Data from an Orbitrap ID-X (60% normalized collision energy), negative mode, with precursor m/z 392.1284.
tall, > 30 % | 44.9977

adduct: [M+HCOO]-
formula: C17H21N3O3S
smiles: CS(=O)(=O)C1CCCN(C(=O)c2cnn(-c3ccccc3)c2)CC1
name: 4-methanesulfonyl-1-(1-phenyl-1H-pyrazole-4-carbonyl)azepane
